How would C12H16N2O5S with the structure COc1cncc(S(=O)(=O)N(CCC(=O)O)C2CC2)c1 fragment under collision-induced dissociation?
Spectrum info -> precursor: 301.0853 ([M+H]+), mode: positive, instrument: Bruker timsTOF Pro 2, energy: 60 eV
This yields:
strong (>30%): 109.0531
medium (5-30%): 79.0420 80.0499 93.0219 108.0450 111.0004
weak (<5%): 70.0660 75.0239 78.0340 84.0813 94.0293 95.0369 112.9973 138.9950
Collision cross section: 162.0
